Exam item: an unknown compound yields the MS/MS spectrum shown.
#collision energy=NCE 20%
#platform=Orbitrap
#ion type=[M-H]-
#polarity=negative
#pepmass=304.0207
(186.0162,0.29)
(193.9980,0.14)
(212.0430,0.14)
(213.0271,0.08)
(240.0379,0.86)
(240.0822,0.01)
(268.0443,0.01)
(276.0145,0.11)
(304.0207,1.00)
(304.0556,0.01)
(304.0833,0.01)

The [M-H]- assignment implies a neutral mass of 304.0207 + 1.0073 = 305.0280 Da.
Candidates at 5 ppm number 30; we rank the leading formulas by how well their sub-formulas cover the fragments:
C10H7ClF3N5O -3.8 ppm, 99%
C11H10F2NO5P +5.0 ppm, 52%
C9H7F3N5O2P -3.2 ppm, 46%
The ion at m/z 268.0443 discriminates the candidates: C10H7ClF3N5O gives C10H5F3N5O-, while C11H10F2NO5P offers no subformula.
Fragment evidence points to C10H7ClF3N5O; deviation -3.8 ppm, 8 rings plus double bonds.
Reading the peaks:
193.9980 C7H4ClF3N-, loss of C3H2N4O
186.0162 C8H3F3NO-, loss of C2H3ClN4
Annotated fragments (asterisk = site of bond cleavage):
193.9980 *Nc1cc(C(F)(F)F)ccc1Cl
186.0162 *C(=O)Nc1cc(C(F)(F)F)ccc1*
Spectrum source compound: c1(Cl)ccc(C(F)(F)F)cc1NC(=O)Cn1cnnn1, C10H7ClF3N5O.
